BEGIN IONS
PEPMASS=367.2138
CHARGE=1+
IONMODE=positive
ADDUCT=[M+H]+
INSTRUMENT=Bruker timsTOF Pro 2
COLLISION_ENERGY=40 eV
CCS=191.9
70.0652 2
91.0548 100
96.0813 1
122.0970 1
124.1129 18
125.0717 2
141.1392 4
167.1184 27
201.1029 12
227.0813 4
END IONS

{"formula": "C21H26N4O2", "rdbe": "11", "smiles": "c1(NC(=O)NC2CCN(C3CC3)CC2)cccn(Cc2ccccc2)c1=O"}
